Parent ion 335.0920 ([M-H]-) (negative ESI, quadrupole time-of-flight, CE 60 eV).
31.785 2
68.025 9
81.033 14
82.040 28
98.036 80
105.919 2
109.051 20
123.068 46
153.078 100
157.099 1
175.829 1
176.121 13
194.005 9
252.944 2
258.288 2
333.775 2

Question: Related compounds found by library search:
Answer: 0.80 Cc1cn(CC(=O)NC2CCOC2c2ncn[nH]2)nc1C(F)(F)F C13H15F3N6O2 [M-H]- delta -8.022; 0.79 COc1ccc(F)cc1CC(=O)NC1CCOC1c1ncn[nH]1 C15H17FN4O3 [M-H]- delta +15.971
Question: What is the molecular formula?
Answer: C15H17ClN4O3
Question: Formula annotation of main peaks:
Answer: 153.078 C6H9N4O-, 123.068 C5H7N4-, 109.051 C4H5N4-, 98.036 C3H4N3O-, 82.040 C3H4N3-, 81.033 C5H5O-, 68.025 C2H2N3-
Question: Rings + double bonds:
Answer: 9
Question: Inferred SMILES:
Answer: COc1cc(CC(=O)NC2CCOC2c2ncn[nH]2)ccc1Cl
